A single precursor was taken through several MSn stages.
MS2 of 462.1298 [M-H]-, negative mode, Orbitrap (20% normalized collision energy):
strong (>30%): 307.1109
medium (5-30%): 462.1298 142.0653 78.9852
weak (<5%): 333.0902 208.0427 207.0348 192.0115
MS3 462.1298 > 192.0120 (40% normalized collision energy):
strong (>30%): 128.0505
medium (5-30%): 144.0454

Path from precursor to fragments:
C22H22F2N3O4S- -(C13H16F2N2O2)-> C9H6NO2S-
Formula: C22H23F2N3O4S
Smiles: c1c(S(=O)(=O)CC(=O)Nc2ccc(F)cc2F)c2ccccc2n1CC(=O)N(CC)CC
